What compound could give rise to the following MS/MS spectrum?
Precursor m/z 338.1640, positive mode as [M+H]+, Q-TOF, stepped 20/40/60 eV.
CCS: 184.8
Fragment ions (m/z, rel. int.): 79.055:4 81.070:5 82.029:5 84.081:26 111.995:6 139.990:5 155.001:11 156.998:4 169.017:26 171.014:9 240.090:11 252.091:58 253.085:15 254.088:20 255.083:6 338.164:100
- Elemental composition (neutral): C17H24ClN3O2
- Give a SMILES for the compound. C(CNc1ncc(C(=O)N2CCCCC2)cc1Cl)C1CCCO1
